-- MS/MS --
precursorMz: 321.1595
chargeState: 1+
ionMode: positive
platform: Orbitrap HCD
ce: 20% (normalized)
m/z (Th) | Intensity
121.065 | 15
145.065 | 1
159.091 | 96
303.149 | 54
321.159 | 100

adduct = [M+H]+
formula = C20H20N2O2
rdbe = 12
name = 3-(4-methoxyphenyl)-N-(2-methylquinolin-8-yl)propanamide
smiles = COc1ccc(CCC(=O)Nc2cccc3ccc(C)nc23)cc1
